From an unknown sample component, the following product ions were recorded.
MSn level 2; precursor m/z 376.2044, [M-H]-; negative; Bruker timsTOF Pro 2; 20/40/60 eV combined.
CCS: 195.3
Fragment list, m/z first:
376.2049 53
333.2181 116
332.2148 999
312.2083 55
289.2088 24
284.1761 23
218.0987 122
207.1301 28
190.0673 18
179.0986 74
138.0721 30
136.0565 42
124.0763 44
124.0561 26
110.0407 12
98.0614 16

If [M-H]- is correct, the neutral compound is 376.2044 + 1.0073 = 377.2117 Da.
Accurate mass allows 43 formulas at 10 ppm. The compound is C20H28FN3O3 (+0.5 ppm, 8 rings plus double bonds).
Main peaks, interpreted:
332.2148 C19H27FN3O-, loss of carbon dioxide (CO2)
312.2083 C19H26N3O-, loss of CHFO2
218.0987 C13H13FNO-, loss of C7H14N2O2
179.0986 C10H12FN2-, loss of C10H15NO3
136.0565 C8H7FN-, loss of C12H20N2O3
124.0763 C7H10NO-, loss of C13H17FN2O2
Assigned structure CCN1CCN(c2ccc(F)cc2C(C)NC(=O)C2(C(=O)O)CCC2)CC1; molecular formula C20H28FN3O3.
